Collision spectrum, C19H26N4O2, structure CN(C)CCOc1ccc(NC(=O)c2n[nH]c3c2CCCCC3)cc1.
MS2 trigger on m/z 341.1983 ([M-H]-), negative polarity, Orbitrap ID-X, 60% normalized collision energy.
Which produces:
41.9980 71
91.0296 21
107.0371 100
118.0293 30
134.0242 11
135.0922 21
150.0791 2
158.0605 3
162.0793 4
183.0559 3
186.0920 2
197.0715 9
225.1028 4
226.0618 3
226.1108 10
240.0775 8
268.1090 6
269.1168 61
